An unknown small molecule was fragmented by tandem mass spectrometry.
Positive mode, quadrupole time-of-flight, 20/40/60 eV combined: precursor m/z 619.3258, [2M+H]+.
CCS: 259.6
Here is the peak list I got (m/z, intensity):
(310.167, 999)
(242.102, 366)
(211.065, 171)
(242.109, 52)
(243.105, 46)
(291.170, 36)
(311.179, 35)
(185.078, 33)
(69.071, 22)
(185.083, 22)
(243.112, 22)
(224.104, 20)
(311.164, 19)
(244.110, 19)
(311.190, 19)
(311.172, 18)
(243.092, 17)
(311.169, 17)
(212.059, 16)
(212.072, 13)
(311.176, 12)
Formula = C17H19N5O
Smiles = c1(-n2ncc(C#N)c2N)ccc(C(=O)N(C)C(C)C2CC2)cc1
